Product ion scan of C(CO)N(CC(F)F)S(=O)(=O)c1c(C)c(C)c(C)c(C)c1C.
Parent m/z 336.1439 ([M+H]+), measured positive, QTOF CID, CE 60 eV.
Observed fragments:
strong (>30%): 88.0564 [C4H7FN+] 91.0552 [C4H8FO+] 105.0705 108.0626 [C4H8F2N+] 117.0705 119.0863 132.0940 147.1171 [C11H15+]
medium (5-30%): 79.0552 115.0552 116.0621 131.0861
